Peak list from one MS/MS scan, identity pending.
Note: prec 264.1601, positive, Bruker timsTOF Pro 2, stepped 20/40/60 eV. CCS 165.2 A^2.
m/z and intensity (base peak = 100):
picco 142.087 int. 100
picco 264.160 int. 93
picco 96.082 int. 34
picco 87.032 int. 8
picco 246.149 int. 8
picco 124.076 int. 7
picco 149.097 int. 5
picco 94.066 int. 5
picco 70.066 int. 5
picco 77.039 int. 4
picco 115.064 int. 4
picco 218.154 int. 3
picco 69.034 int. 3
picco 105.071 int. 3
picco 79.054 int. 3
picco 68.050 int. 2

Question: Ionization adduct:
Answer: [M+H]+
Question: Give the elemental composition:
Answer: C15H21NO3
Question: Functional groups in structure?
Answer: carboxylic acid; tertiary amine; benzene ring; pyrrolidine
Question: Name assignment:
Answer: 1-[2-(2,5-dimethylphenoxy)ethyl]pyrrolidine-3-carboxylic acid
Question: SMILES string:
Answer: Cc1ccc(C)c(OCCN2CCC(C(=O)O)C2)c1
